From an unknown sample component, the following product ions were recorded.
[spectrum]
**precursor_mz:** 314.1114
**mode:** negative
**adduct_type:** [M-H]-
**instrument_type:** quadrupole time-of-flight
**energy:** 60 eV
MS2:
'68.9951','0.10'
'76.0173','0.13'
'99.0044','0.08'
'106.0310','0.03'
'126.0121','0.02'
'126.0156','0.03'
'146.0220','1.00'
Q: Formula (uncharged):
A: C14H16F3N3O2
Q: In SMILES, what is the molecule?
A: CCC(=O)N1CCC(NC(=O)c2ccncc2C(F)(F)F)C1
